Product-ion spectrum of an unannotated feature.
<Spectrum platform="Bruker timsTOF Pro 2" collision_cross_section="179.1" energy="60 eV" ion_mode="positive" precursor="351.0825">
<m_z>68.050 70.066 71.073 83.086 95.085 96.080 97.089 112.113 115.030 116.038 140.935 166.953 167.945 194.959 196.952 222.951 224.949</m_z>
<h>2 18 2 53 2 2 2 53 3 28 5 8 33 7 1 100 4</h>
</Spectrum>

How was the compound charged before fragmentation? [M+H]+
How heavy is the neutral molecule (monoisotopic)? 350.0742
Elemental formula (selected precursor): C15H20BrN4O+
For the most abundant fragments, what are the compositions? 222.951 C8H4BrN2O+, 112.113 C7H14N+, 83.086 C6H11+
Neutral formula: C15H19BrN4O
How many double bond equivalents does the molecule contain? 8
What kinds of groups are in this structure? amide; secondary amine; benzene ring; piperidine; pyrazole; aryl bromide
Structure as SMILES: CC1(C)CNCCC1NC(=O)c1n[nH]c2ccc(Br)cc12
Assigned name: 5-bromo-N-(3,3-dimethylpiperidin-4-yl)-1H-indazole-3-carboxamide
